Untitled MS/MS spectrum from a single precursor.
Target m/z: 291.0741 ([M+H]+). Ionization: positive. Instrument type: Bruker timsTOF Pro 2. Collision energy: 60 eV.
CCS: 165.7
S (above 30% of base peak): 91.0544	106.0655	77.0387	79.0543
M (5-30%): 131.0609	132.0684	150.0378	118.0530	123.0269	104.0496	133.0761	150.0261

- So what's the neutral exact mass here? 290.0660
- Parent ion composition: C13H15N4S2+
- Fragmentation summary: 106.0655 C7H8N+; 91.0544 C7H7+; 77.0387 C6H5+
- formula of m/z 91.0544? C7H7+
- Fragment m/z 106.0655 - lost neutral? C6H7N3S2
- Is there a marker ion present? 77.0387 = phenyl
- Molecular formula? C13H14N4S2
- Double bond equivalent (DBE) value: 9
- Which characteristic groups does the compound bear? aniline nitrogen; nitrile; thioether; benzene ring
- Propose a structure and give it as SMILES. Cc1ccc(Nc2nnc(SCCCC#N)s2)cc1
